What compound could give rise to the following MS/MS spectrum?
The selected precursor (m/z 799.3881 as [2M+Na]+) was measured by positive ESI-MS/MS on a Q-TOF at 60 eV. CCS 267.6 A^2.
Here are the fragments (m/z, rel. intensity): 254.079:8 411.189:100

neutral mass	388.1998
precursor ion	C42H56N4NaO10+
fragments	411.189 C21H28N2NaO5+; 254.079 C13H13NNaO3+
formula	C21H28N2O5
rdbe	9
groups	urea; benzene ring; morpholine; furan
smiles	CCOc1cccc2cc(C(C)NC(=O)N3CCOC4(CCOCC4)C3)oc12
